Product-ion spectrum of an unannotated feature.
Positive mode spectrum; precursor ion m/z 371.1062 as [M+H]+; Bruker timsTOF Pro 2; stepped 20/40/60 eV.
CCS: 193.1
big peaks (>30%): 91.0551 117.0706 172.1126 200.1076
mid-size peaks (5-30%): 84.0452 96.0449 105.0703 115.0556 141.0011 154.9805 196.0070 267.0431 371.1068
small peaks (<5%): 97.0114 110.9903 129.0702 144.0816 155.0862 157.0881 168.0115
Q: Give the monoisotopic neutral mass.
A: 370.0987
Q: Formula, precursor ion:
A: C19H19N2O4S+
Q: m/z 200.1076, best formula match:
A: C13H14NO+
Q: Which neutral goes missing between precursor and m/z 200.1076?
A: C6H5NO3S
Q: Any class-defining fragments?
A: 91.0551 = benzyl/tropylium
Q: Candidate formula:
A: C19H18N2O4S
Q: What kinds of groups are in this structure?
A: carboxylic acid, amide, lactam, benzene ring, thiophene
Q: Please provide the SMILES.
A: O=C(O)c1ccc(C(=O)NC2CC(=O)N(C3CC3c3ccccc3)C2)s1
